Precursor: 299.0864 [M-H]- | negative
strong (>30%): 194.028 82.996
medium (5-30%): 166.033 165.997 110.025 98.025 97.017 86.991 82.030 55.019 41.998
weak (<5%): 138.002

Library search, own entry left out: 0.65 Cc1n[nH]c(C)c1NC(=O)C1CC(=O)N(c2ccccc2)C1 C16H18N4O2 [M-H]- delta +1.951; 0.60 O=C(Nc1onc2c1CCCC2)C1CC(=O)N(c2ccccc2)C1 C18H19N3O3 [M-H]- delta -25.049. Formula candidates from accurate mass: C24H12 (-0.7 ppm), C16H16N2O2S (+1.4 ppm), C21H13FO (-4.6 ppm); 23 CHNOPSFCl formulas within 5 ppm. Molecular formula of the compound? C16H16N2O2S. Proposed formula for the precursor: C16H15N2O2S-. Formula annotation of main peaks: 194.028 C9H8NO2S-; 166.033 C8H8NOS-; 98.025 C4H4NO2-; 82.996 C4H3S-; 41.998 CNO-. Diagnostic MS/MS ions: 41.998 = cyanate. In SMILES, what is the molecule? O=C(NCc1cccs1)C1CC(=O)N(c2ccccc2)C1. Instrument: Orbitrap ID-X, MSn scans merged into one pseudo-MS2. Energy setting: NCE 15/20/40/60 merged.
